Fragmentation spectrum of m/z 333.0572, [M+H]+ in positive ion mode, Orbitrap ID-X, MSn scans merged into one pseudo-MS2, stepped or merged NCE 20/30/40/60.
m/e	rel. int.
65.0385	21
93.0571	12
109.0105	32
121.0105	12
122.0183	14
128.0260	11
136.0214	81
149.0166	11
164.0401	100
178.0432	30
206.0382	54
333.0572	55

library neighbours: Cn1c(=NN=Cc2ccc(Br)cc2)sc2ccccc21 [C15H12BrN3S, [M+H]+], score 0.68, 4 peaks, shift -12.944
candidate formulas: C15H13ClN4OS (+0.2 ppm), C13H15ClFN2O3P (+1.9 ppm), C13H9FN6O2S (+2.3 ppm), C12H14ClFN4O2S (-3.2 ppm), C18H11F3OS (+5.0 ppm); 50 CHNOPSFCl formulas within 5 ppm
formula: C15H13ClN4OS
fragments: 206.0382 C9H8N3OS+; 178.0432 C8H8N3S+; 164.0401 C8H8N2S+
groups: urea; benzene ring; thiazole; aryl chloride
smiles: Cn1c(=NNC(=O)Nc2ccc(Cl)cc2)sc2ccccc21
